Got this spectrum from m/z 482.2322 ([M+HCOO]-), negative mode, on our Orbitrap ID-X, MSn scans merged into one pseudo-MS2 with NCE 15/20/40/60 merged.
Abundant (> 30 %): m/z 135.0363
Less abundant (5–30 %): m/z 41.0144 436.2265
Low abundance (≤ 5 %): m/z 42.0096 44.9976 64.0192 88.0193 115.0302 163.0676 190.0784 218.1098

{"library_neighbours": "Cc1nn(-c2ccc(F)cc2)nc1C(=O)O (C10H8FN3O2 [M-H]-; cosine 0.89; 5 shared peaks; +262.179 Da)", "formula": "C23H28FN7O", "precursor_ion": "C24H29FN7O3-", "fragments": "436.2265 C23H27FN7O-; 115.0302 C7H3N2-; 41.0144 CHN2-", "groups": "tertiary amine; urea; benzene ring; piperazine; aryl fluoride", "smiles": "CC(C)(C)c1ccc(NC(=O)N2CCN(Cc3nnnn3-c3ccc(F)cc3)CC2)cc1"}
